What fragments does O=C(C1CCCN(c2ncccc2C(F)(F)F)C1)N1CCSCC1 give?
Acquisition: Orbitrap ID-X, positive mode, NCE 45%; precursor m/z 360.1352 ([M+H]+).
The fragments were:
+ (0-5%): m/z 144.0255 189.0634 [C8H8F3N2+] 67.0541 [C5H7+]
++ (5-30%): m/z 164.0317 94.0650 [C6H8N+] 201.0633 [C9H8F3N2+] 175.0478 [C7H6F3N2+] 104.0527 [C4H10NS+] 239.0791 [C12H10F3N2+]
+++ (30-100%): m/z 257.0896 [C12H12F3N2O+] 229.0948 [C11H12F3N2+] 237.0834 [C12H11F2N2O+]
